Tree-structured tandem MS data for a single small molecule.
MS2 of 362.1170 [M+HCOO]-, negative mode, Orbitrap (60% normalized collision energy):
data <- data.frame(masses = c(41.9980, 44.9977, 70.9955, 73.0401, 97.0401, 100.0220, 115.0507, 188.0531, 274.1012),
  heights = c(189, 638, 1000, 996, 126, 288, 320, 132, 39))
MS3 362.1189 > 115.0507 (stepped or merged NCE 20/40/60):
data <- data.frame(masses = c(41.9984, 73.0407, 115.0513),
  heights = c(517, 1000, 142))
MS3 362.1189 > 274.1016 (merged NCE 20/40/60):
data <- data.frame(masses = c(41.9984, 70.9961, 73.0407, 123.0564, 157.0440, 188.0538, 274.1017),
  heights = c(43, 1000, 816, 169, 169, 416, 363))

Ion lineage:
C17H20N3O4S- -(C13H13NO2S)-> C4H7N2O2-
C17H20N3O4S- -(C3H4O3)-> C14H16N3OS-
formula: C16H19N3O2S
smiles: O=C(C)NCC(=O)NCc1sc(-c2ccccc2C)nc1C
